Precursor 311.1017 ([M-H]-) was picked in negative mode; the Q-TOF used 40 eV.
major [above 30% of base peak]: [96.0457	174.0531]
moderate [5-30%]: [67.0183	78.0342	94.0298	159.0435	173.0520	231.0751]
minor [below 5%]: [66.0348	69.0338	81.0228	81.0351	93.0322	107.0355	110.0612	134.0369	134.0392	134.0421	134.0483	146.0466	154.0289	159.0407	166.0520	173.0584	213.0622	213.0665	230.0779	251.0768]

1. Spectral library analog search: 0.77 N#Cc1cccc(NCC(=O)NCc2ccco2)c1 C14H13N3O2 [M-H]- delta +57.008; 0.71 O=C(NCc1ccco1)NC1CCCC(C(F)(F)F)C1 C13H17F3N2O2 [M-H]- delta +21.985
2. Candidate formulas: C15H15F3N2O2 (+1.3 ppm), C12H16N4O6 (+6.4 ppm), C12H24O5S2 (+7.9 ppm); 52 CHNOPSFCl formulas within 10 ppm
3. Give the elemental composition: C15H15F3N2O2
4. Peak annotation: 174.0531 C8H7F3N-; 96.0457 C5H6NO-; 94.0298 C5H4NO-
5. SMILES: c1ccoc1CNC(=O)CNc1cccc(CC(F)(F)F)c1
